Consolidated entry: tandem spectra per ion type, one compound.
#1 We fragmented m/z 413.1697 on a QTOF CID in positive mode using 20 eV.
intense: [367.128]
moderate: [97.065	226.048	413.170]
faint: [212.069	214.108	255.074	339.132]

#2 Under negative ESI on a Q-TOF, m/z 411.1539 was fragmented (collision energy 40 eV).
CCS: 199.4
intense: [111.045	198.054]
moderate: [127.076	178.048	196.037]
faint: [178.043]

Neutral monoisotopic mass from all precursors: 412.1624 from 413.1697 as [M+H]+, 412.1612 from 411.1539 as [M-H]-.
Formula	C20H23F3N2O4
Fragments	from the [M-H]- precursor, 198.054 C10H7F3N-, 196.037 C10H5F3N-, 178.048 C10H6F2N-, 127.076 C7H11O2-, 111.045 C6H7O2-
Smiles	CCOC(=O)C1(CNC(=O)c2cc3cc(C(F)(F)F)ccc3n2C)CCCOC1
